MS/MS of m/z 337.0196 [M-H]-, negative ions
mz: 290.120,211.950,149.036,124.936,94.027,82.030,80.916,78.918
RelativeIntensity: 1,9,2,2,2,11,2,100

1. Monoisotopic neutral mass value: 338.0266
2. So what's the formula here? C14H15BrN2O3
3. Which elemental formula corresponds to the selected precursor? C14H14BrN2O3-
4. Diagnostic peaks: 78.918 = bromide
5. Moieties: carboxylic acid; tertiary amine; benzene ring; aryl bromide
6. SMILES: Cc1cc(CN(C)Cc2ccc(C(=O)O)cc2Br)no1
7. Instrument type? Bruker timsTOF Pro 2
8. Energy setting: 40 eV
9. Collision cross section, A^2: 185.3
